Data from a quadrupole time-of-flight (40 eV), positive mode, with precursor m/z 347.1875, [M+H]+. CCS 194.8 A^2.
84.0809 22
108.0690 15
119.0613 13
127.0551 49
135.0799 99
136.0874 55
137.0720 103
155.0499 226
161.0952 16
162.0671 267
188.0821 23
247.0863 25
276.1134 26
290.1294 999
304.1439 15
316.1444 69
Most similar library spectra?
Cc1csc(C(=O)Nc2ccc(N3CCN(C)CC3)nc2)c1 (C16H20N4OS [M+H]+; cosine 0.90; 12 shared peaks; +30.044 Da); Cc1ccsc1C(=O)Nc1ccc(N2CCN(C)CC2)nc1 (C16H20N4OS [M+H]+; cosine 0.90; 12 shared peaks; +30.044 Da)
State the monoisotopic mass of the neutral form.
346.1794
Empirical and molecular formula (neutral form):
C21H22N4O
Peak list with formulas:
316.1444 C20H18N3O+, 290.1294 C18H16N3O+, 162.0671 C8H8N3O+, 155.0499 C11H7O+, 136.0874 C7H10N3+, 127.0551 C10H7+
Functional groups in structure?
amide; tertiary amine; benzene ring; pyridine; piperazine
Translate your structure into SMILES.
C1CN(C)CCN1c1ccc(NC(=O)c2cccc3ccccc23)cn1
